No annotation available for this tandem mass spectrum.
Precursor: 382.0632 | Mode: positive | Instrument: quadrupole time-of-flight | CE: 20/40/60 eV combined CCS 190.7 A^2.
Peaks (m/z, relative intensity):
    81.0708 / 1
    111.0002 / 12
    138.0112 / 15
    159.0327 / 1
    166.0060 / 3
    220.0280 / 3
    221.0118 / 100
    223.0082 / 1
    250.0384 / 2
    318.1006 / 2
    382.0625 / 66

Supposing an [M+H]+ ion, M works out to 382.0632 - 1.0073 = 381.0559 Da.
Searched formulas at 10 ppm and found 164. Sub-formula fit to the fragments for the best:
C12H17FN3O6PS -0.1 ppm, 100%
C10H19F3N3O3PS2 +0.4 ppm, 100%
C11H13F2N5O6S +1.2 ppm, 100%
C12H9F2N9O2S -2.3 ppm, 100%
C16H16ClN3O4S +2.4 ppm, 100%
In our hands C16H16ClN3O4S and C11H13F2N5O6S covered the product ions equally; we went with C16H16ClN3O4S (+2.4 ppm, RDBE 10).
Consistent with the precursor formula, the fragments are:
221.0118 C10H6ClN2O2+, loss of C6H11NO2S
111.0002 C6H4Cl+, loss of C10H13N3O4S
Assign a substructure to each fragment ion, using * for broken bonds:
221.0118 *C(=O)c1nn(-c2cccc(Cl)c2)cc1O
111.0002 *c1cccc(Cl)c1
Pretty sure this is O=C(c1nn(-c2cccc(Cl)c2)cc1O)N1CC(C2CS(=O)(=O)C2)C1 - formula checks out as C16H16ClN3O4S.
